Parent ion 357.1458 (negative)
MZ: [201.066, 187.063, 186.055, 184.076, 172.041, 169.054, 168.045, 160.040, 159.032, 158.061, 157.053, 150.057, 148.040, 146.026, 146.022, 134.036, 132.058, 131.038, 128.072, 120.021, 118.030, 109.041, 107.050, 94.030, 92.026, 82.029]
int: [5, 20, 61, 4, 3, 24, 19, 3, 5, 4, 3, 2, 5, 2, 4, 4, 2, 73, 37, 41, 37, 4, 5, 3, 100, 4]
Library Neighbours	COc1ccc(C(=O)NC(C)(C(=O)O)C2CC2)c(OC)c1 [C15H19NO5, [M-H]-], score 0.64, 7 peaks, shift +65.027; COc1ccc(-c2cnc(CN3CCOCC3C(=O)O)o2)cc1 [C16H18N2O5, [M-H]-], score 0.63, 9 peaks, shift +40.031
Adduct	[M-H]-
Candidate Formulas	C19H22N2O5 (+0.6 ppm), C16H23FN2O6 (-2.6 ppm), C18H27ClO5 (-4.5 ppm), C18H25F2O3P (+6.0 ppm), C15H18N8O3 (+8.1 ppm); 75 CHNOPSFCl formulas within 10 ppm
Formula	C19H22N2O5
Fragments	186.055 C11H8NO2-; 169.054 C11H7NO-; 168.045 C11H6NO-; 131.038 C8H5NO-; 128.072 C6H10NO2-; 120.021 C7H4O2-; 118.030 C7H4NO-; 92.026 C6H4O-
Groups	carboxylic acid; amide; methoxy; benzene ring; pyrrolidine
Smiles	COc1ccc(-c2cnc(CCC(=O)N3CCC(C)(C(=O)O)C3)o2)cc1
Name	1-{3-[5-(4-methoxyphenyl)-1,3-oxazol-2-yl]propanoyl}-3-methylpyrrolidine-3-carboxylic acid
Instrument	Bruker timsTOF Pro 2
Collision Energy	60 eV
Ccs	194.4
